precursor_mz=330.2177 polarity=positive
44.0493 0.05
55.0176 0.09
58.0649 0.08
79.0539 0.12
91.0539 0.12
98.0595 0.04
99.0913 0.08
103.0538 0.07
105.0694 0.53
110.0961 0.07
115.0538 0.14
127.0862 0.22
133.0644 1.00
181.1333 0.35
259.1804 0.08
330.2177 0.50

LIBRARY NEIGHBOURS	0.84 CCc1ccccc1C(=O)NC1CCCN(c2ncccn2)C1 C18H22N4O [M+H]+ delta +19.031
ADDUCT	[M+H]+
FORMULA	C19H27N3O2
FRAGMENTS	181.1333 C10H17N2O+, 133.0644 C9H9O+, 105.0694 C8H9+
GROUPS	amide, lactam, tertiary amine, benzene ring, piperidine
SMILES	CCc1ccccc1C(=O)NC1CCN(C2CCN(C)C2=O)CC1
INSTRUMENT	Orbitrap ID-X
COLLISION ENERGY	stepped or merged NCE 20/30/60
